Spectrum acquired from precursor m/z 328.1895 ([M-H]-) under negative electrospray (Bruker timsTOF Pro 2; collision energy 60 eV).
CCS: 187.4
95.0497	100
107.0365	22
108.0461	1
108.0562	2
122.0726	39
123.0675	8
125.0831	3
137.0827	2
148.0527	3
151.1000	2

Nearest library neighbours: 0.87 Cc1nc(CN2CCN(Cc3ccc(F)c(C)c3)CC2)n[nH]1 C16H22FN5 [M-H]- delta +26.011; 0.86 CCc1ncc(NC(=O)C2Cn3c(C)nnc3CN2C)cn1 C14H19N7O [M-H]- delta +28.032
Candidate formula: C16H23N7O
Top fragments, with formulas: 125.0831 C5H9N4-, 123.0675 C5H7N4-, 122.0726 C6H8N3-, 107.0365 C4H3N4-
Compound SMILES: CCn1nc(NC(=O)C2Cn3c(C)nnc3CN2C)cc1C1CC1
